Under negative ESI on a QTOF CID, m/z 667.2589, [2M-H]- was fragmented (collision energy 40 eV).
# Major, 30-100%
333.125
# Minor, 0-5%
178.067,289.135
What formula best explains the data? C17H19FN2O4. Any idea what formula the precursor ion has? C34H37F2N4O8-. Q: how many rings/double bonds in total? 9. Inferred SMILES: C(=O)(O)C1(C)CCN(C(=O)c2cc(N3CCCC3=O)ccc2F)C1.
